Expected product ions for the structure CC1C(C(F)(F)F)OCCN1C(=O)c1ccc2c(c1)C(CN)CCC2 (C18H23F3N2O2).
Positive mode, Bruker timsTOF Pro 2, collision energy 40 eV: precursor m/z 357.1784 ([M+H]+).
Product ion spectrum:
- 340.153   232 (C18H21F3NO2+)
- 196.059   174 (C7H9F3NO2+)
- 188.108   178
- 173.097   86 (C12H13O+)
- 171.082   1000
- 152.069   71 (C6H9F3N+)
- 143.087   154
- 128.063   78
